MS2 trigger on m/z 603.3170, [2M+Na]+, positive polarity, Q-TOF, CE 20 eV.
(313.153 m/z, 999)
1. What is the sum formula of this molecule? C16H22N2O3
